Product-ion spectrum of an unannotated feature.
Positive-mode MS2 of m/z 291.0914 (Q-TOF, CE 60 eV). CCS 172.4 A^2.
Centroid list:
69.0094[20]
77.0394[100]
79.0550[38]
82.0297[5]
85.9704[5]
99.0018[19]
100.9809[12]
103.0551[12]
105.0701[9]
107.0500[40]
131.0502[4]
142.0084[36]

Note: [M+H]+ assumed; M = 291.0914 - 1.0073 = 290.0841 Da.
There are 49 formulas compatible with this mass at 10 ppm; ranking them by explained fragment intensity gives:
C13H14N4O2S +1.3 ppm, 100%
C10H15FN4O3S -2.6 ppm, 100%
C11H19N2O3PS -4.4 ppm, 100%
C12H19ClN2O2S -5.0 ppm, 99%
Tie-break: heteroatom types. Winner C13H14N4O2S (+1.3 ppm, RDBE 9); runner-up C10H15FN4O3S needs more element kinds.
Going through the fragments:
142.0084 C4H4N3OS+, loss of C9H11NO
107.0500 C7H7O+, loss of C6H8N4OS
103.0551 C8H7+, loss of C5H8N4O2S
99.0018 C3H3N2S+, loss of C10H12N2O2
79.0550 C6H7+, loss of C7H8N4O2S
77.0394 C6H5+, loss of C7H10N4O2S; phenyl
69.0094 C2HN2O+, loss of C11H14N2OS
Putative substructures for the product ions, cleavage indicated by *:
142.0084 *C(=O)Nc1nnc(C)s1
107.0500 *C(*)Oc1ccccc1
99.0018 *c1nnc(C)s1
79.0550 *c1ccccc1
Here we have N-(5-methyl-1,3,4-thiadiazol-2-yl)-3-phenoxyazetidine-1-carboxamide, C13H14N4O2S, whose SMILES is Cc1nnc(NC(=O)N2CC(Oc3ccccc3)C2)s1.
